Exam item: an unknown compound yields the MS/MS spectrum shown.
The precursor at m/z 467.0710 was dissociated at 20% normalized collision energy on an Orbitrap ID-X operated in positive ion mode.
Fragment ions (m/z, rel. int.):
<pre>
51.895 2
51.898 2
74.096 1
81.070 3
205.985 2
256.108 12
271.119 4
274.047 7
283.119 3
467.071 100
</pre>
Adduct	[M+H]+
Formula	C22H19BrN4O3
Smiles	COc1cccc(-n2nc3c(=O)n(CC(=O)c4ccc(Br)cc4)nc(C)c3c2C)c1
